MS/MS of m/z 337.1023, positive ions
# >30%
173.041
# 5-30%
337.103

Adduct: [M+H]+
Candidate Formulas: C16H17FN2O3S (+1.9 ppm), C11H17F5N2O2S (+5.8 ppm), C18H18ClFO3 (+6.5 ppm), C10H22ClFN2O5S (+8.4 ppm); 94 CHNOPSFCl formulas within 10 ppm
Formula: C16H17FN2O3S
Fragments: 173.041 C11H6FO+
Smiles: NS(=O)(=O)C1CCCN(C(=O)c2ccc(F)c3ccccc23)C1
Instrument: Bruker timsTOF Pro 2
Collision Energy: 20 eV
Ccs: 171.2
